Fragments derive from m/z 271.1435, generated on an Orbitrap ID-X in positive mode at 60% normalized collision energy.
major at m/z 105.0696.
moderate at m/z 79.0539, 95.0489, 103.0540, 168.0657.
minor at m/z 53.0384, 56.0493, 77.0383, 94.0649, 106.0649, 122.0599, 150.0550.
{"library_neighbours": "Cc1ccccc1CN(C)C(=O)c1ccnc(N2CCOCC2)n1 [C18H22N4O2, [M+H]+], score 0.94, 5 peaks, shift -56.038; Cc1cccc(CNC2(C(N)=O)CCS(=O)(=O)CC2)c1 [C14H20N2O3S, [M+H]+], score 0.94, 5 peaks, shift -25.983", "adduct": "[M+H]+", "formula": "C16H18N2O2", "fragments": "105.0696 C8H9+, 103.0540 C8H7+, 79.0539 C6H7+", "smiles": "Cc1ccccc1CNC(=O)c1cn(C)c(C)cc1=O"}
